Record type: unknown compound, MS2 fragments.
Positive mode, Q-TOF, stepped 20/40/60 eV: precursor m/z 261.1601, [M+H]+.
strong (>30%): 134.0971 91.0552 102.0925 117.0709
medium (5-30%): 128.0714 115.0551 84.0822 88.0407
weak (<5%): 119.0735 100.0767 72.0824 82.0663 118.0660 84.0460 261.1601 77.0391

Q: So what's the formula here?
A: C15H20N2O2
Q: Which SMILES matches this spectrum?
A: O=C(NC1CC1c1ccccc1)N(CCO)C1CC1
